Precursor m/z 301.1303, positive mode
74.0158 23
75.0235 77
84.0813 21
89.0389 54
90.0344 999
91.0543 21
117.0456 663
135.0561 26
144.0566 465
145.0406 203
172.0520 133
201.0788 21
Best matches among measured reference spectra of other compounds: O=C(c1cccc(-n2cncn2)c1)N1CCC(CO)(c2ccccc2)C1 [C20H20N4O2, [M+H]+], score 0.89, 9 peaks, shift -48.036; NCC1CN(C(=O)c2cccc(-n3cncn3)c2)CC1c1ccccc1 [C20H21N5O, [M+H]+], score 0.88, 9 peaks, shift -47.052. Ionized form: [M+H]+. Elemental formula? C15H16N4O3. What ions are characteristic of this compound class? 84.0813 = tetrahydropyridinium (piperidine type). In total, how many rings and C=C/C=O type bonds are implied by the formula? 10. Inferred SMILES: O=C(O)C1CCCN(C(=O)c2cccc(-n3cncn3)c2)C1. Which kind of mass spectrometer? Bruker timsTOF Pro 2. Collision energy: 60 eV. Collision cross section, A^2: 171.4.
